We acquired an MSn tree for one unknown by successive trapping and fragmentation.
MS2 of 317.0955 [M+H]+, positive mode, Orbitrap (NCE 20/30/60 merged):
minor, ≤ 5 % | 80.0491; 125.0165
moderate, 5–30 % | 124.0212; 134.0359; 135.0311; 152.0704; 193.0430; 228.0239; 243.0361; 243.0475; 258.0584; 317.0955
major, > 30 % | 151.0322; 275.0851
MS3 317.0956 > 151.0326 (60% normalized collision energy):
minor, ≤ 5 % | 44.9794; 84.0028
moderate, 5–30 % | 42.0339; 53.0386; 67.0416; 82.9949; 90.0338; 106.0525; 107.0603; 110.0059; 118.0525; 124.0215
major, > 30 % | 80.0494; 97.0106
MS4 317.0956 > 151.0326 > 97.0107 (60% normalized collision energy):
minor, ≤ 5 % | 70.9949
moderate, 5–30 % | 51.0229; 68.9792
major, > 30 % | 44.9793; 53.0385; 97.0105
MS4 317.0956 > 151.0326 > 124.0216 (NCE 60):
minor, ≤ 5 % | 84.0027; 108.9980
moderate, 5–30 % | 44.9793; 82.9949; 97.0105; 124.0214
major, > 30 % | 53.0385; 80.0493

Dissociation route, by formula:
C16H17N2O3S+ -(C9H10O3)-> C7H7N2S+ -(C2H2N2)-> C5H5S+
C16H17N2O3S+ -(C9H10O3)-> C7H7N2S+ -(CHN)-> C6H6NS+
Formula: C16H16N2O3S
Write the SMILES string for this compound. COc1ccc(C2CC(c3ccsc3)=NN2C(C)=O)cc1O
